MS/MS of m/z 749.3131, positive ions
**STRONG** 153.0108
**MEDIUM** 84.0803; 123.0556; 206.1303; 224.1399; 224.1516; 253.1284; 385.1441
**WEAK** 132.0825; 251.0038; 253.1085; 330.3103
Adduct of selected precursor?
[2M+H]+
Give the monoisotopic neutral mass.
374.1510
Empirical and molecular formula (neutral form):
C19H23ClN4O2
Which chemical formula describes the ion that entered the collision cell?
C38H47Cl2N8O4+
Fragment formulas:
153.0108 C8H6ClO+, 123.0556 C6H7N2O+, 84.0803 C5H10N+
Putative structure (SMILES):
CCc1cc(C(=O)N2CC(NC(=O)c3c(C)cccc3Cl)CC2C)[nH]n1
Instrument:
Bruker timsTOF Pro 2
CE:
60 eV
CCS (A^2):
263.0
